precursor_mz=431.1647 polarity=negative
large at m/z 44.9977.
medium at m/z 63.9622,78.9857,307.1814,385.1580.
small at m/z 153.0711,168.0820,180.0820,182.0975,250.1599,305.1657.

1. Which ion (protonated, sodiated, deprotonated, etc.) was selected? [M+HCOO]-
2. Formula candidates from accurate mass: C21H26N2O3S (+0.2 ppm), C11H24F2N8O3S (+1.3 ppm), C17H29ClF2O5 (-1.7 ppm); 51 CHNOPSFCl formulas within 5 ppm
3. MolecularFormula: C21H26N2O3S
4. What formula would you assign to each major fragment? 385.1580 C21H25N2O3S-; 307.1814 C20H23N2O-; 78.9857 CH3O2S-
5. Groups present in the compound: amide, aniline nitrogen, sulfonamide, benzene ring
6. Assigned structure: c1cc2c3c(ccc(N(CC(=O)NC4CCCCC4)S(C)(=O)=O)c3c1)CC2
7. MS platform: Orbitrap ID-X, MSn scans merged into one pseudo-MS2
8. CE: merged NCE 15/20/40/60
